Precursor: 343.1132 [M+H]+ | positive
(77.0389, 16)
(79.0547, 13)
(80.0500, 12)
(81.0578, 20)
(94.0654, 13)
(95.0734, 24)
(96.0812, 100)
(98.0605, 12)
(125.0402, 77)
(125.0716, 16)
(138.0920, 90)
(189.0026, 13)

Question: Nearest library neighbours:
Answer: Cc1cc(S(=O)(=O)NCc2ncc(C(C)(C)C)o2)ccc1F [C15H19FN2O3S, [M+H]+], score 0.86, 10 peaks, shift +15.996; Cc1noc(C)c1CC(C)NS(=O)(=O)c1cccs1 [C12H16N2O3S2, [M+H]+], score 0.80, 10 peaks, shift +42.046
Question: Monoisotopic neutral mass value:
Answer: 342.1050
Question: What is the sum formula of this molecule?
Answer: C15H19FN2O4S
Question: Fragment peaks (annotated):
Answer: 125.0402 C7H6FO+, 96.0812 C6H10N+, 95.0734 C6H9N+
Question: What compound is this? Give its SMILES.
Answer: CCC(NS(=O)(=O)c1ccc(F)c(OC)c1)c1c(C)noc1C
Question: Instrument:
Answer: Bruker timsTOF Pro 2
Question: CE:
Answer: 40 eV
Question: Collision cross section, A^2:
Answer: 177.3
